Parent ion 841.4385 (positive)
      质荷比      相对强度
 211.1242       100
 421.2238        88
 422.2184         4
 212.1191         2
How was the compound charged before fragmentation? [2M+H]+. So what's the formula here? C24H28N4O3. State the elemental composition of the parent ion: C48H57N8O6+. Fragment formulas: 421.2238 C24H29N4O3+, 211.1242 C14H15N2+. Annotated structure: O=C(CN1C(=O)C2CCCCC2C1=O)NC1CCCc2c1cnn2Cc1ccccc1. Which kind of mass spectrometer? Bruker timsTOF Pro 2. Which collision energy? 40 eV. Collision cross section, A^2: 284.2.
